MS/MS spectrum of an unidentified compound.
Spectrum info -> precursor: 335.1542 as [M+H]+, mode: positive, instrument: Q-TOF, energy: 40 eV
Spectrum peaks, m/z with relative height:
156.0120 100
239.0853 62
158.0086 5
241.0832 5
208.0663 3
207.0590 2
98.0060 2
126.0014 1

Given [M+H]+, one obtains M = 335.1542 - 1.0073 = 334.1469 Da.
Of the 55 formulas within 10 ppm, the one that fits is C16H22N4O2S (+1.7 ppm, RDBE 8).
Product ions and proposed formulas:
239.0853 C11H15N2O2S+, loss of C5H8N2
156.0120 C6H6NO2S+, loss of C10H17N3
Solution: 4-{2-[(3,5-dimethyl-1H-pyrazol-1-yl)methyl]pyrrolidine-1-carbonyl}-2-(methoxymethyl)-1,3-thiazole (C16H22N4O2S), SMILES COCc1nc(C(=O)N2CCCC2Cn2nc(C)cc2C)cs1.
